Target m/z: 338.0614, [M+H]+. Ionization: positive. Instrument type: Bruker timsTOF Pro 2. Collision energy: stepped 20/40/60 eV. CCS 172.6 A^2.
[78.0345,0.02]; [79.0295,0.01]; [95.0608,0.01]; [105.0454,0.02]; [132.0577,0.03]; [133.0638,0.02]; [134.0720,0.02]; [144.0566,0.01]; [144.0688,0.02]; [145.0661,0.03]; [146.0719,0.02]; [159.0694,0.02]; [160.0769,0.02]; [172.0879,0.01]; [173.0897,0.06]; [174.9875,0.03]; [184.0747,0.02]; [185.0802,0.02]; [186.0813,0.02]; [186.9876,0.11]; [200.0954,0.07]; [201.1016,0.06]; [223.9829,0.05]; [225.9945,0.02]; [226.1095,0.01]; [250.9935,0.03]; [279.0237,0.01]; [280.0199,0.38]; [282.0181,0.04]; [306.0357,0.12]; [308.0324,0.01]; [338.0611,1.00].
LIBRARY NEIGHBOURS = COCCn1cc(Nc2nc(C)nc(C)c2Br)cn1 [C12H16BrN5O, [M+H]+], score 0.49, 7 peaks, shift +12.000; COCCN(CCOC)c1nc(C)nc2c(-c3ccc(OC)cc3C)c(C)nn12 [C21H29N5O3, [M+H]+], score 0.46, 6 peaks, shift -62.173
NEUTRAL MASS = 337.0538
FORMULA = C13H16BrN5O
NEUTRAL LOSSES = CH4O (methanol) to 306.0357
GROUPS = methoxy; pyrazole; pyrimidine; aryl bromide
SMILES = COC1CN(c2cc(-n3nc(C)c(Br)c3C)ncn2)C1
NAME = 4-(4-bromo-3,5-dimethyl-1H-pyrazol-1-yl)-6-(3-methoxyazetidin-1-yl)pyrimidine
